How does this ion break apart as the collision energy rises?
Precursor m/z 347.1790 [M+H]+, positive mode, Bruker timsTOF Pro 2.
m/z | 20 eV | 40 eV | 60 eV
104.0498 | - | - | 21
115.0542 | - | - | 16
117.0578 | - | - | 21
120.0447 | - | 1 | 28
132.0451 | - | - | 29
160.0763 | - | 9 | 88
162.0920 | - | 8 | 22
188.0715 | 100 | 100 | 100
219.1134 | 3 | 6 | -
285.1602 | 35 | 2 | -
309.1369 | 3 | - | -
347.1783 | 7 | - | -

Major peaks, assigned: 285.1602 C17H21N2O2+, 188.0715 C11H10NO2+, 162.0920 C10H12NO+, 160.0763 C10H10NO+, 132.0451 C8H6NO+, 120.0447 C7H6NO+, 117.0578 C8H7N+, 115.0542 C9H7+
Deduce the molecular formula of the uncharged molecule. C19H26N2O2S
Give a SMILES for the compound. CCSC1CCC(N(C)C(=O)c2ccc(N3CCCC3=O)cc2)C1
